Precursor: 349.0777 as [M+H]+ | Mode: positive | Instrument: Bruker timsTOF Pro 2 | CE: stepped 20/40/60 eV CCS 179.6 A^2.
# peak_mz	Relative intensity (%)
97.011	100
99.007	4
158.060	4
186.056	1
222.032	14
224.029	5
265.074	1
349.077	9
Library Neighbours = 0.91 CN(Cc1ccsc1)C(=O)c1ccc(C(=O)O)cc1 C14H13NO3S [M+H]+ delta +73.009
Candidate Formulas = C17H17ClN2O2S (+1.4 ppm), C12H23ClFO4PS (-6.6 ppm), C10H17ClF3N4O2P (-7.3 ppm), C9H18FN2O9P (-8.5 ppm); 115 CHNOPSFCl formulas within 10 ppm
Formula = C17H17ClN2O2S
Groups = amide, lactam, benzene ring, thiophene, aryl chloride
Smiles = CN(Cc1ccsc1)C(=O)c1ccc(Cl)c(N2CCCC2=O)c1
